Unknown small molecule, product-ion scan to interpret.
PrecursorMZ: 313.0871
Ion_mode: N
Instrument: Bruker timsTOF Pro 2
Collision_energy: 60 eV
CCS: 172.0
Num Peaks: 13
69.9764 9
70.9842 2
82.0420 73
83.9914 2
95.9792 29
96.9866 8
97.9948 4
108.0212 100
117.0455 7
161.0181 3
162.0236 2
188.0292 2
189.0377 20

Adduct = [M-H]-
Formula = C14H14N6OS
Smiles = c1ccccc1-n1ncc(SC)c1NC(=O)Nc1cc[nH]n1
